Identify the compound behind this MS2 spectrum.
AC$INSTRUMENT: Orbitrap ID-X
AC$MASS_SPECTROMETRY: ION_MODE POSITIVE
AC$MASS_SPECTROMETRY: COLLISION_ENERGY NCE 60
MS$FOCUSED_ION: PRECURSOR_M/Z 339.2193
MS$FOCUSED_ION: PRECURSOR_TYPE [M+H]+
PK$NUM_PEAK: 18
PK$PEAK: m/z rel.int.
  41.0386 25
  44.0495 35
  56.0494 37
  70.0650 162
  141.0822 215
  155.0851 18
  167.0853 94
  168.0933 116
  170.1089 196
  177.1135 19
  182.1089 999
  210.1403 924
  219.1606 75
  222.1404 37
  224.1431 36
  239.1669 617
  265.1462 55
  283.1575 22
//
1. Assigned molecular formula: C17H27FN4O2
2. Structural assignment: CC(C)c1ncnc(N(C)CC2CN(C(=O)OC(C)(C)C)C2)c1F
